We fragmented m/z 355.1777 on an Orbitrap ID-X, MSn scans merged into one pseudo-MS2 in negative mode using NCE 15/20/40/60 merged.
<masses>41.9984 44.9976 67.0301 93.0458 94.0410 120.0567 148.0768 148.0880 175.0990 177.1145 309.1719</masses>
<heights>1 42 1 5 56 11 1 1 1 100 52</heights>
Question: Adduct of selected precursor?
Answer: [M+HCOO]-
Question: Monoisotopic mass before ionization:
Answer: 310.1794
Question: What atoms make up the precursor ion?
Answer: C19H23N4O3-
Question: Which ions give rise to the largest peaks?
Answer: 309.1719 C18H21N4O-, 177.1145 C9H13N4-, 120.0567 C6H6N3-, 94.0410 C4H4N3-, 93.0458 C5H5N2-
Question: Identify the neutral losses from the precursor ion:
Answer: CH2O2 (formic acid from the adduct) to 309.1719
Question: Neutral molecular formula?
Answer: C18H22N4O
Question: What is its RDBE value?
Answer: 10
Question: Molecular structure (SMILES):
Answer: O=C(CCc1ccccc1)N1CCC(Nc2ccncn2)CC1
